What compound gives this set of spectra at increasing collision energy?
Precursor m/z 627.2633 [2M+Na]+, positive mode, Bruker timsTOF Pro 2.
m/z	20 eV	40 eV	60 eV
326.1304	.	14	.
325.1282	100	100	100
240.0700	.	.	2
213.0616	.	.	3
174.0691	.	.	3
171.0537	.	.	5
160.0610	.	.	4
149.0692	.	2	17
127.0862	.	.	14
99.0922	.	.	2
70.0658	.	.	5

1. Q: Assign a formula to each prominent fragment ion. 325.1282 C15H18N4NaO3+, 149.0692 C6H10N2NaO+, 127.0862 C6H11N2O+
2. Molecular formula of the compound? C15H18N4O3
3. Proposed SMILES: COc1cccc(-c2noc(CN3CCCC3C(N)=O)n2)c1
